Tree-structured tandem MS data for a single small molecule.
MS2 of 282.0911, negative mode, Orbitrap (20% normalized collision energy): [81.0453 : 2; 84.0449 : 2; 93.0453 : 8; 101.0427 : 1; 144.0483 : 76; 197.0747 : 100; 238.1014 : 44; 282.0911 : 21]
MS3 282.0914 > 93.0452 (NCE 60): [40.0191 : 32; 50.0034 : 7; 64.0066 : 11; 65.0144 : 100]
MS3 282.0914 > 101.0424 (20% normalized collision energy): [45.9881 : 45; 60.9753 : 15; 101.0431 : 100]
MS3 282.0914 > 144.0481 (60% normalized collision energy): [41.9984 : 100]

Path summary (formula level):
C12H16N3O3S- -(C7H11NO3S)-> C5H5N2-
C12H16N3O3S- -(C7H7N3O3)-> C5H9S-
C12H16N3O3S- -(C6H6N2O2)-> C6H10NOS-
Precursor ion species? [M-H]-
Formula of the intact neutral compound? C12H17N3O3S
Putative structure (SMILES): C1(C(=O)NCCc2cc(C(=O)O)n[nH]2)CCSCC1
